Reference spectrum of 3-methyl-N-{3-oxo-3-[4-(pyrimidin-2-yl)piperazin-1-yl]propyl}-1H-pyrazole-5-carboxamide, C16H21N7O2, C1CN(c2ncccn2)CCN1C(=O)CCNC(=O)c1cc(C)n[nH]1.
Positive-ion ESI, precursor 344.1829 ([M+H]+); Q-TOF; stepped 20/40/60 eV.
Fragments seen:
Dominant [above 30% of base peak] at m/z 109.0398; 138.0667; 165.1140; 180.0775.
Intermediate [5-30%] at m/z 122.0715; 148.0874; 219.1245; 344.1832.
Minor [below 5%] at m/z 126.0662; 149.0837.
